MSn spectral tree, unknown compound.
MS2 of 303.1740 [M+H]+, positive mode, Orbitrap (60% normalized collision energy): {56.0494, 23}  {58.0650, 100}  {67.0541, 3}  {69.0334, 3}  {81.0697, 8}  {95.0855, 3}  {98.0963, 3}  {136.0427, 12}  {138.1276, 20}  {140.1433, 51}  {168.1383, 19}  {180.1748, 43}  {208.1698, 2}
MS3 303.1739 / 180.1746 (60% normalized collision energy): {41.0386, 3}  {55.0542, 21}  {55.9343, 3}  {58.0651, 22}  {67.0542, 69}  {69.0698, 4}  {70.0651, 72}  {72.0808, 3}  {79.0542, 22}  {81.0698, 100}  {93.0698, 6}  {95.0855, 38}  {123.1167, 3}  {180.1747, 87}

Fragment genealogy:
C14H27N2O3S+, minus C2H5NO3S gives C12H22N+
- Elemental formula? C14H26N2O3S
- Elucidated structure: CC(C)(NS(C)(=O)=O)C(=O)N1CCC2(CCCC2)CC1
